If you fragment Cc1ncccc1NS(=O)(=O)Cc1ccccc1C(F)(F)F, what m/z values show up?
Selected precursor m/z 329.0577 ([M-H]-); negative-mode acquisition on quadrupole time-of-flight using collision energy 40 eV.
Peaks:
170.016 5
145.028 2
106.054 100
105.046 8
91.031 13
Collision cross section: 164.9
